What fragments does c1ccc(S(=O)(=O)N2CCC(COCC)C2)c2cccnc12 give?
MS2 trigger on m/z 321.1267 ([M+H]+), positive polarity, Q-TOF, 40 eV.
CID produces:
82.065:11.3
84.081:5.4
103.054:3.3
128.049:21.0
128.107:7.5
129.058:100.0
130.065:53.9
145.053:3.5
146.060:13.8
194.027:8.0
321.126:3.5
CCS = 174.4
